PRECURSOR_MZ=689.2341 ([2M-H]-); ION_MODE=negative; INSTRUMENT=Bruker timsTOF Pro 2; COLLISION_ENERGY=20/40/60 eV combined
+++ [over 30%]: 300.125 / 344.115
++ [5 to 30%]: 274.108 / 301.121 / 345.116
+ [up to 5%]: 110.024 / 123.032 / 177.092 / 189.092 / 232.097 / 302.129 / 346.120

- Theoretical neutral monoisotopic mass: 345.1212
- What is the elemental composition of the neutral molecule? C18H19NO6
- Which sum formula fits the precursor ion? C36H37N2O12-
- Major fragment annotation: 344.115 C18H18NO6-; 300.125 C17H18NO4-; 274.108 C15H16NO4-
- 2D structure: CC(C)(CNC(=O)c1ccc(C(=O)O)o1)c1ccc2c(c1)OCCO2
